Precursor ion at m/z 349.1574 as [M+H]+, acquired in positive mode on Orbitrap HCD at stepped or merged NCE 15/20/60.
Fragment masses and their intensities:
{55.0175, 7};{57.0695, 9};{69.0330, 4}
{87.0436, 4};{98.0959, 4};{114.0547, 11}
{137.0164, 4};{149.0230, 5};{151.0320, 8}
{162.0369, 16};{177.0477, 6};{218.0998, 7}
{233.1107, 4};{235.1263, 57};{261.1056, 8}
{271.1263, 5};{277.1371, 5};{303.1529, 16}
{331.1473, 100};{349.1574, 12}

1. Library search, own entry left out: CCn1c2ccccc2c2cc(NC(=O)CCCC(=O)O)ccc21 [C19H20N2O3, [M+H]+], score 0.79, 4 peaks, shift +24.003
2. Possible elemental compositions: C13H25ClN6OS (+0.6 ppm), C18H24N2O3S (-1.8 ppm), C9H26FN6O3PS (-2.2 ppm), C10H26ClFN6O2S (-2.7 ppm), C18H21F5O (-3.3 ppm); 35 CHNOPSFCl formulas within 5 ppm
3. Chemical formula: C18H24N2O3S
4. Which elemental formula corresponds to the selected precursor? C18H25N2O3S+
5. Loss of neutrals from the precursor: H2O (water) to 331.1473, CH2O2 (formic acid (or H2O + CO)) to 303.1529
6. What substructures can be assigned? carboxylic acid, amide, nitrile, thiophene
7. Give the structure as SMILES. O=C(O)CCCC(=O)Nc1sc2c(c1C#N)CCC(C(C)(C)C)C2
